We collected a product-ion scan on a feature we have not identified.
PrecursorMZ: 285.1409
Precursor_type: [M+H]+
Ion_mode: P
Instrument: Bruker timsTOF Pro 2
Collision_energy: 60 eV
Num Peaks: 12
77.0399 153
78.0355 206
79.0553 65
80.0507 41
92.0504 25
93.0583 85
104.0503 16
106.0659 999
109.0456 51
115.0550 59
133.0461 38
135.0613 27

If [M+H]+ is correct, the neutral compound is 285.1409 - 1.0073 = 284.1336 Da.
25 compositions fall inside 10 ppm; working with C17H17FN2O (+4.0 ppm; RDBE 10).
Interpreting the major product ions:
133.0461 C9H6F+, loss of C8H12N2O
109.0456 C7H6F+, loss of C10H12N2O; fluorobenzyl
Fragment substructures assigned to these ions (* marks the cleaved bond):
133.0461 *C1(c2ccc(F)cc2)CC1
We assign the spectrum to 1-(4-fluorophenyl)-N-[2-(pyridin-3-yl)ethyl]cyclopropane-1-carboxamide, formula C17H17FN2O, SMILES O=C(NCCc1cccnc1)C1(c2ccc(F)cc2)CC1.
